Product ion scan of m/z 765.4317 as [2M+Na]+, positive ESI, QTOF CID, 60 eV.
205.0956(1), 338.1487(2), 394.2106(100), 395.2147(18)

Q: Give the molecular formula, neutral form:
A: C21H29N3O3
Q: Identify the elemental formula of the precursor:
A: C42H58N6NaO6+
Q: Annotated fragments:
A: 394.2106 C21H29N3NaO3+
Q: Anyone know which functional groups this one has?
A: amide, alcohol, benzene ring, piperidine, pyrazole
Q: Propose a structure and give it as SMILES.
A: OCCC1CCCCN1C(=O)c1nn(-c2ccccc2)cc1OCC(C)C
